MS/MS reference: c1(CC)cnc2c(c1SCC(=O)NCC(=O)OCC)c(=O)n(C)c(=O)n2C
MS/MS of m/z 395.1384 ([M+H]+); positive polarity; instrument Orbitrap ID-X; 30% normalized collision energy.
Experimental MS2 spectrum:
292.0749:70[C13H14N3O3S+] 264.0796:999[C12H14N3O2S+] 250.0641:293[C11H12N3O2S+] 236.1027:81
